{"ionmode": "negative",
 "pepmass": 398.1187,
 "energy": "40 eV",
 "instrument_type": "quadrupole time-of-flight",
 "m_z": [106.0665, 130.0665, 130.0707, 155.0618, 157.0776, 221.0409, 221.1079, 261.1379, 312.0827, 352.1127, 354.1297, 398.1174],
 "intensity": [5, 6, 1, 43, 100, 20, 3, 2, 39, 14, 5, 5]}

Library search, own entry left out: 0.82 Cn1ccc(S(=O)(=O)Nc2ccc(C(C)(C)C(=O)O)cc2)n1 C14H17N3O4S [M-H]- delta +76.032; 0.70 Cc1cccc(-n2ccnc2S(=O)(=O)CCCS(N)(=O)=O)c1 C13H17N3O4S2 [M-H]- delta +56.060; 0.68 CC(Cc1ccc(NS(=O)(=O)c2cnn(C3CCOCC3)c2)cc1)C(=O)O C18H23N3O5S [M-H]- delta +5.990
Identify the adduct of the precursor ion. [M-H]-
MONOISOTOPIC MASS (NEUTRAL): 399.1253
Determine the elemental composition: C20H21N3O4S
The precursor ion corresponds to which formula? C20H20N3O4S-
Double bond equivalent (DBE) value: 12
Notes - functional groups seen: carboxylic acid; aniline nitrogen; sulfonamide; benzene ring; pyrazole
Deduced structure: CC(C)(C(=O)O)c1ccc(NS(=O)(=O)c2cnn(-c3ccc(C)cc3)c2)cc1
